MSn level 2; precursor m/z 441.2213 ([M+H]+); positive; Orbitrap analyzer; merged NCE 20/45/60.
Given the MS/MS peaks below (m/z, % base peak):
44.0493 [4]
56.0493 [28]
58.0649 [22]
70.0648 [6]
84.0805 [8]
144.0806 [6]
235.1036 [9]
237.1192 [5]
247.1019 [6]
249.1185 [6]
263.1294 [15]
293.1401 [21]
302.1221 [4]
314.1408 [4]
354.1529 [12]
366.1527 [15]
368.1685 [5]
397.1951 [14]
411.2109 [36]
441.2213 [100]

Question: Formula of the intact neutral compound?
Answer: C23H26F2N6O
Question: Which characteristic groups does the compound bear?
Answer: tertiary amine, aniline nitrogen, nitrile, pyridine, piperidine, pyrrolidine
Question: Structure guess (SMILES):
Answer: N#Cc1ccnc(Nc2cc(C3CCN(C4COC4)CC3)cc(N3CCC(F)(F)C3)n2)c1
